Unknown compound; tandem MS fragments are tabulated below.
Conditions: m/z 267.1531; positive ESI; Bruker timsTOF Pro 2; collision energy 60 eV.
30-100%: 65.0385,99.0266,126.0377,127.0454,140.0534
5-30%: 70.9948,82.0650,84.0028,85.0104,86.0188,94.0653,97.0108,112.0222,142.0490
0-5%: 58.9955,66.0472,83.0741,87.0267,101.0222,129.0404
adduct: [M+H]+
formula: C14H22N2OS
smiles: CC1(C)CC(C(=O)NCCc2sc(C)nc2C)C1
